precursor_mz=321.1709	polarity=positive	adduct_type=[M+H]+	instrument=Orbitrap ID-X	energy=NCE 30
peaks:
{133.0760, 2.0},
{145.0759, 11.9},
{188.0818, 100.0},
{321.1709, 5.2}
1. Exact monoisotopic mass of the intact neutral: 320.1637
2. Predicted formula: C19H20N4O
3. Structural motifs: urea, benzene ring, pyridine, imidazole
4. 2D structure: Cc1nc2ccccn2c1CNC(=O)NCC1Cc2ccccc21
